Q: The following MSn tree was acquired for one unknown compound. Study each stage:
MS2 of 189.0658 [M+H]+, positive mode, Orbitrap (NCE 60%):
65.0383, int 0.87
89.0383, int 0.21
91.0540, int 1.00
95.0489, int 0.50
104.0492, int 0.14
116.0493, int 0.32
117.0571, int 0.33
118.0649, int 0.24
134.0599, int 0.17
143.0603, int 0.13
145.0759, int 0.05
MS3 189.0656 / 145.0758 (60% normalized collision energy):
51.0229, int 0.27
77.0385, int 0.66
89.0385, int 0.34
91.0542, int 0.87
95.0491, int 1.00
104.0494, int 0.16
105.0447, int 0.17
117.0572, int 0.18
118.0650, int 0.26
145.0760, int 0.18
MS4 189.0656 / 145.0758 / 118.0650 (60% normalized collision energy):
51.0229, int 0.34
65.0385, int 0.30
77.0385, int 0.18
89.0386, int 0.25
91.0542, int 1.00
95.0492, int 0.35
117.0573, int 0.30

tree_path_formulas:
C10H9N2O2+, minus CO2 gives C9H9N2+, minus CHN gives C8H8N+
FORMULA: C10H8N2O2
SMILES: O=C(O)c1cccc(-n2cccn2)c1
NAME: 3-(1H-pyrazol-1-yl)benzoic acid
